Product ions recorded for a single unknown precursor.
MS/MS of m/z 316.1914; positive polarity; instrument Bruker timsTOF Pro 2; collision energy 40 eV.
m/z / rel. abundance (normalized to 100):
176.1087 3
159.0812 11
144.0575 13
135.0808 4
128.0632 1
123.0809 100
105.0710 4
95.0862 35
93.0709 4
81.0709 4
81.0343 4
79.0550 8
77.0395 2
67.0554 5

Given [M+H]+, one obtains M = 316.1914 - 1.0073 = 315.1841 Da.
Even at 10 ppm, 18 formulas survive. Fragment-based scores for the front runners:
C19H25NO3 +2.2 ppm, 100%
C13H26N5O2P +5.4 ppm, 94%
C12H22FN7O2 +7.1 ppm, 94%
C14H23F2N5O -9.3 ppm, 94%
Going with C19H25NO3 here - most fragments fit it, +2.2 ppm off, RDBE 8.
Candidate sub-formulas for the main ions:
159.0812 C11H11O+, loss of C8H15NO2
144.0575 C10H8O+, loss of C9H18NO2
135.0808 C9H11O+, loss of C10H15NO2
123.0809 C8H11O+, loss of C11H15NO2
105.0710 C8H9+, loss of C11H17NO3
95.0862 C7H11+, loss of C12H15NO3
81.0343 C5H5O+, loss of C14H21NO2
79.0550 C6H7+, loss of C13H19NO3
67.0554 C5H7+, loss of C14H19NO3
Record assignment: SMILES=COc1cccc(C2CC(O)CN2C(=O)C=C2CCCCC2)c1; formula=C19H25NO3
